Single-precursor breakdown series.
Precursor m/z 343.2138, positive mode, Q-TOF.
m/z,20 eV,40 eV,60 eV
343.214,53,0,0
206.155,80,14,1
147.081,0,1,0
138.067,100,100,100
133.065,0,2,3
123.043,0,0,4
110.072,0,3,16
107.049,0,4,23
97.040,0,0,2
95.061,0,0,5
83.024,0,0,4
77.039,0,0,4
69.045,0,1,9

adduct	[M+H]+
fragments	206.155 C13H20NO+; 138.067 C6H8N3O+; 110.072 C5H8N3+; 107.049 C7H7O+
formula	C19H26N4O2
name	N-(1,3-dimethyl-1H-pyrazol-5-yl)-4-[2-(4-hydroxyphenyl)ethyl]piperidine-1-carboxamide
smiles	Cc1cc(NC(=O)N2CCC(CCc3ccc(O)cc3)CC2)n(C)n1
